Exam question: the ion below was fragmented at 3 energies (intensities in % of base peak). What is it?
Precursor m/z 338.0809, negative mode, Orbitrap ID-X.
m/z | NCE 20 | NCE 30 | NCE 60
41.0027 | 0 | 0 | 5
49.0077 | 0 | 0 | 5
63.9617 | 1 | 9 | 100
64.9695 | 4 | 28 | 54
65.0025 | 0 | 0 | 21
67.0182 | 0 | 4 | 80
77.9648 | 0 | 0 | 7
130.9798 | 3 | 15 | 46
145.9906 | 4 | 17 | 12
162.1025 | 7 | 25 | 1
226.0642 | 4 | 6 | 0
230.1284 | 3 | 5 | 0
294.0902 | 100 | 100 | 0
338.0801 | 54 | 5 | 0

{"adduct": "[M-H]-", "fragments": "294.0902 C13H16N3O3S-, 162.1025 C9H12N3-, 145.9906 C4H4NO3S-", "formula": "C14H17N3O5S", "smiles": "Cn1cc(C(=O)O)c(C2CCCN(S(=O)(=O)c3ccoc3)C2)n1"}
